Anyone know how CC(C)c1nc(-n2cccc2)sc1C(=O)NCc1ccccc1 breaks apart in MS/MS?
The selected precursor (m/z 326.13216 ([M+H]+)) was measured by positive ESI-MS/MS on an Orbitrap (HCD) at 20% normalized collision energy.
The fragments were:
strong (>30%): 326.13248 [C18H20N3OS+]
medium (5-30%): 91.05430 [C7H7+] 193.07974 [C10H13N2S+] 219.05924 [C11H11N2OS+]
